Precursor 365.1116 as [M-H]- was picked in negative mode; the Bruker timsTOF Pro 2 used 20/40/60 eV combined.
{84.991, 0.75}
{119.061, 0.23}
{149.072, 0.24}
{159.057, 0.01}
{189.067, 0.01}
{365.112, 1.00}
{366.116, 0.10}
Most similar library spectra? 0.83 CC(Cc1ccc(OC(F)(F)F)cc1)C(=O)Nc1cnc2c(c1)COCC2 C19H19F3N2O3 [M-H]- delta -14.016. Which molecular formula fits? C18H17F3N2O3. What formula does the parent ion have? C18H16F3N2O3-. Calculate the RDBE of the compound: 10. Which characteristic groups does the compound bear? amide; benzene ring; pyridine; trifluoromethyl. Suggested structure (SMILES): O=C(CCc1ccccc1OC(F)(F)F)Nc1cnc2c(c1)COCC2.
